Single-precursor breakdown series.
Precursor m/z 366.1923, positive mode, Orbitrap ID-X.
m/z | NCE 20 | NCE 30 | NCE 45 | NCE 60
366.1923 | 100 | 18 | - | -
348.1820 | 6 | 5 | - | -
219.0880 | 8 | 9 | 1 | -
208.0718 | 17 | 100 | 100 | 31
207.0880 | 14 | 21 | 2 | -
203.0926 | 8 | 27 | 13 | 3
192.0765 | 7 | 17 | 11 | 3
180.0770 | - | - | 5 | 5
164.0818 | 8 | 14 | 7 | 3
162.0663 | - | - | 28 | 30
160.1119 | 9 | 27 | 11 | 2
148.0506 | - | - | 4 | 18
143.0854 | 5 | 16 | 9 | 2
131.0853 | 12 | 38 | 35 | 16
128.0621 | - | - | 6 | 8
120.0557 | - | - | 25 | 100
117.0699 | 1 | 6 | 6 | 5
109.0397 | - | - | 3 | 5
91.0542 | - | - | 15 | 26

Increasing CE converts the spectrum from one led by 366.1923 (C20H24N5O2+) to one led by 120.0557 (C6H6N3+).
ADDUCT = [M+H]+
FRAGMENTS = 207.0880 C9H11N4O2+; 203.0926 C10H11N4O+; 192.0765 C9H10N3O2+; 164.0818 C8H10N3O+; 162.0663 C8H8N3O+; 160.1119 C11H14N+; 148.0506 C7H6N3O+; 143.0854 C11H11+
FORMULA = C20H23N5O2
SMILES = Cc1oc(-c2cnn(C)c2)nc1C(=O)N1CC(CN)C(c2ccccc2)C1
